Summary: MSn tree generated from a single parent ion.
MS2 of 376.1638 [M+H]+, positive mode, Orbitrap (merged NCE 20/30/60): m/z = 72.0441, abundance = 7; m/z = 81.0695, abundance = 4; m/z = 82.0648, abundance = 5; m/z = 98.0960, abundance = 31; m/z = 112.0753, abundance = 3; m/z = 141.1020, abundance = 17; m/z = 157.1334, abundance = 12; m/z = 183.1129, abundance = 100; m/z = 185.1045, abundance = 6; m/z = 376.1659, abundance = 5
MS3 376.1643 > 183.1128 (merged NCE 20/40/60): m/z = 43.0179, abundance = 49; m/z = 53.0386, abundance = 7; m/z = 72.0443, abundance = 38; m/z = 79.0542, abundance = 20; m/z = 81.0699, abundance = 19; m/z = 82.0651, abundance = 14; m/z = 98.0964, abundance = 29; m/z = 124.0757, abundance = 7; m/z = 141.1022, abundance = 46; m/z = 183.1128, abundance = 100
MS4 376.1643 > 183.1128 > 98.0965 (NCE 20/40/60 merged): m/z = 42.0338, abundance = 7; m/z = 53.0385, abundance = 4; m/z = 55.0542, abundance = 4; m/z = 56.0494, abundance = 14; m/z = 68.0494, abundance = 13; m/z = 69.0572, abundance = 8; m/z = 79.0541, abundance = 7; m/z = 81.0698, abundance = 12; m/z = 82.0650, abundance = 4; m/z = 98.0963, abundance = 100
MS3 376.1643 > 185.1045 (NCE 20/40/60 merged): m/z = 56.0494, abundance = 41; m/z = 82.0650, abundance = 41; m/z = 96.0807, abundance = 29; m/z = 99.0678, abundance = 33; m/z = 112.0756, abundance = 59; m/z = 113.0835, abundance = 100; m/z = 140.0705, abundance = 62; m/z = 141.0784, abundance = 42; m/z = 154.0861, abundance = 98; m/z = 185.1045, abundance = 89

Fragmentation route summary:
C17H22F4N3O2+ -(C8H7F4N)-> C9H15N2O2+ -(C3H3NO2)-> C6H12N+
Anyone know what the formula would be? C17H21F4N3O2. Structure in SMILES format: CC(=O)NCC1CCN(C(=O)NCc2ccc(F)cc2C(F)(F)F)CC1.
